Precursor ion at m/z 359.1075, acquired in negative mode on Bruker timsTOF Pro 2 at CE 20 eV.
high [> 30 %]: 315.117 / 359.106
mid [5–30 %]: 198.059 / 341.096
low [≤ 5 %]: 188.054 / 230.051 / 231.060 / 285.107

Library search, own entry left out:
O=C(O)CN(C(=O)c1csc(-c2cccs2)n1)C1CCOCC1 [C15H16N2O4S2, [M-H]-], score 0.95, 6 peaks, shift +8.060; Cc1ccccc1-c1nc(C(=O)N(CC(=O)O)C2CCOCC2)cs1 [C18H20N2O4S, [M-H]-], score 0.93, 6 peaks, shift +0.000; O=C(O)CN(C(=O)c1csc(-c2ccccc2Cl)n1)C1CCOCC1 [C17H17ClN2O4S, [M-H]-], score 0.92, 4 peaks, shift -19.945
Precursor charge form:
[M-H]-
Empirical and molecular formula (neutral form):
C18H20N2O4S
Precursor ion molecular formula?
C18H19N2O4S-
Which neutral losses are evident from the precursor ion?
H2O (water) to 341.096; CO2 (carbon dioxide) to 315.117
Candidate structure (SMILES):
C1(N(CC(=O)O)C(=O)c2csc(-c3ccc(C)cc3)n2)CCOCC1
